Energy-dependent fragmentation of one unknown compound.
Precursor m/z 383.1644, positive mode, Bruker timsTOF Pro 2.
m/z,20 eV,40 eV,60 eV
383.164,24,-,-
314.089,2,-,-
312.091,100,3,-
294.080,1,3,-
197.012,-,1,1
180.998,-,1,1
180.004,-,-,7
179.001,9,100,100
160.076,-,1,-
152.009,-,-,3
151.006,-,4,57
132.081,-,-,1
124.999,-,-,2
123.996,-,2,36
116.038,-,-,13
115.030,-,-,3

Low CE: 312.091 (C17H15ClN3O+) most intense. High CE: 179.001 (C8H4ClN2O+) most intense.
Question: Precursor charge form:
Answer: [M+H]+
Question: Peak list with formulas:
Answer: 312.091 C17H15ClN3O+, 179.001 C8H4ClN2O+, 151.006 C7H4ClN2+
Question: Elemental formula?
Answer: C21H23ClN4O
Question: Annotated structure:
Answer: Cc1ccc(C(CNC(=O)c2cc3cc(Cl)ccn3n2)N2CCCC2)cc1
Question: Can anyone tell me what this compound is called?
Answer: 5-chloro-N-[2-(4-methylphenyl)-2-(pyrrolidin-1-yl)ethyl]pyrazolo[1,5-a]pyridine-2-carboxamide
